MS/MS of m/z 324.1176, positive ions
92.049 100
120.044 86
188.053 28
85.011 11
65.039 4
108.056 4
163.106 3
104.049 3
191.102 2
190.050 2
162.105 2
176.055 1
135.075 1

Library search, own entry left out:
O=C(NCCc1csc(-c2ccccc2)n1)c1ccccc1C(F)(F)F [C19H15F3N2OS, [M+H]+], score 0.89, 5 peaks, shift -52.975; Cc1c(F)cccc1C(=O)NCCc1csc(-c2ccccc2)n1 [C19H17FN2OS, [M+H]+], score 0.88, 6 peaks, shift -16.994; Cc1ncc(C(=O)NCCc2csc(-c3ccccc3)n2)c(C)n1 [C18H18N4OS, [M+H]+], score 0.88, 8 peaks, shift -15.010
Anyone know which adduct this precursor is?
[M+H]+
Determine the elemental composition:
C18H17N3OS
What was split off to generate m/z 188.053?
C7H8N2O
Deduced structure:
c1ccc(C(=O)NCCc2csc(-c3ccccc3)n2)c(C)n1
Which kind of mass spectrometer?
Bruker timsTOF Pro 2
CE:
40 eV
CCS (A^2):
175.9
